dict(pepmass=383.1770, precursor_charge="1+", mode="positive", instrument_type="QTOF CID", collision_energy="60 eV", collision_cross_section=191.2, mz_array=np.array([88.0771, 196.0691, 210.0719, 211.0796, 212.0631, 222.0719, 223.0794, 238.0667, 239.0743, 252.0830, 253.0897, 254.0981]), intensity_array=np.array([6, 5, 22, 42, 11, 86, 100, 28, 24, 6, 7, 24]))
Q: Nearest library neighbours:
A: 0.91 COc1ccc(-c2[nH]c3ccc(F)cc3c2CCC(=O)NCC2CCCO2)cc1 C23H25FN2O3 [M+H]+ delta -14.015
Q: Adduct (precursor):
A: [M+H]+
Q: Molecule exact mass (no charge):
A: 382.1693
Q: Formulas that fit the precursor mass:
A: C22H23FN2O3 (+1.2 ppm), C18H32Cl2O4 (+5.1 ppm), C20H20F2N6 (-5.3 ppm), C10H23FN10O3S (+9.9 ppm); 90 CHNOPSFCl formulas within 10 ppm
Q: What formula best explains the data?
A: C22H23FN2O3
Q: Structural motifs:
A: amide, methoxy, benzene ring, indole, morpholine, aryl fluoride
Q: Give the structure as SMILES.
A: COc1ccc(-c2[nH]c3ccc(F)cc3c2CCC(=O)N2CCOCC2)cc1
Q: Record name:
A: 3-[5-fluoro-2-(4-methoxyphenyl)-1H-indol-3-yl]-1-(morpholin-4-yl)propan-1-one
